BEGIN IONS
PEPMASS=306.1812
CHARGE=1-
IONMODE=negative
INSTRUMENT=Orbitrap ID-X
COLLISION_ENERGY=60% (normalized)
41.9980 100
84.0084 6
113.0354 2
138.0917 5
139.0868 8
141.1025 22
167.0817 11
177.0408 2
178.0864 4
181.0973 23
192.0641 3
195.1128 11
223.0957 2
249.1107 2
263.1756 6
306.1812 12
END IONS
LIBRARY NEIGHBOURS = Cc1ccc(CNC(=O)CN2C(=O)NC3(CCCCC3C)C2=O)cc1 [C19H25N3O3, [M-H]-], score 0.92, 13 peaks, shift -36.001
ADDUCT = [M-H]-
FORMULA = C16H25N3O3
CLASS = Carboxylic acids and derivatives / Amino acids, peptides, and analogues
SMILES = C1(=O)NC2(CCCCC2C)C(=O)N1CC(=O)NC1CCCC1
